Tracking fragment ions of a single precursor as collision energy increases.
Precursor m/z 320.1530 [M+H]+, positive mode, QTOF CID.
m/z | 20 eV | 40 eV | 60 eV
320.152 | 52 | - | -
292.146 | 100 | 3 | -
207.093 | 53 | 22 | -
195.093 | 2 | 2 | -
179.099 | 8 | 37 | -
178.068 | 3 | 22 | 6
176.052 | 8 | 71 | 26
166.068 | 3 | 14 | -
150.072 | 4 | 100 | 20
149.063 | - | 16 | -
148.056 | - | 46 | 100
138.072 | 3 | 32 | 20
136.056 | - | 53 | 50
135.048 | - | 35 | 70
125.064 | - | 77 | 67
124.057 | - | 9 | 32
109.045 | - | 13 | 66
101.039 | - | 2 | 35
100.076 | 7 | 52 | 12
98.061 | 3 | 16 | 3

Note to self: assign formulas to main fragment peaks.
109.045 C7H6F+, 100.076 C5H10NO+, 98.061 C5H8NO+
Candidate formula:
C15H18FN5O2
Elucidated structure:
Cc1cc(F)ccc1-n1cc(C(=O)NCC2CNCCO2)nn1
